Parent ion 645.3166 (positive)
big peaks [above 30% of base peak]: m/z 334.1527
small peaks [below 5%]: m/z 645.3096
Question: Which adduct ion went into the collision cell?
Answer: [2M+Na]+
Question: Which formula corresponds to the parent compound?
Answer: C18H21N3O2
Question: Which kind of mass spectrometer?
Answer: Bruker timsTOF Pro 2
Question: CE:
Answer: 20 eV
Question: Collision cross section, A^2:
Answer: 250.3
